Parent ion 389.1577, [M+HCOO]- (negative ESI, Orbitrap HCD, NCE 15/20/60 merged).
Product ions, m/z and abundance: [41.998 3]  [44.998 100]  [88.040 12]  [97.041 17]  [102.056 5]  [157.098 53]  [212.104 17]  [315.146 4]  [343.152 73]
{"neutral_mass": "344.1597", "formula": "C16H20N6O3", "precursor_ion": "C17H21N6O5-", "fragments": "343.152 C16H19N6O3-, 157.098 C7H13N2O2-, 88.040 C3H6NO2-", "smiles": "COCC(=O)N1CCN(C(=O)Cn2nnnc2-c2ccccc2)CC1"}
